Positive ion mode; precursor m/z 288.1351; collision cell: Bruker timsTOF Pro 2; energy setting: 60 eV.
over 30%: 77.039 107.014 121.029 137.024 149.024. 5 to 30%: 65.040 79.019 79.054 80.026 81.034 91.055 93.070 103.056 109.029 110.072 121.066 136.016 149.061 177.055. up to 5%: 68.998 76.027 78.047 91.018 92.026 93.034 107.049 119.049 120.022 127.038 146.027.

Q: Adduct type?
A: [M+H]+
Q: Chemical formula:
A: C15H17N3O3
Q: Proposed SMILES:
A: CN(C(=O)c1ccc2c(c1)OCCCO2)c1cnn(C)c1
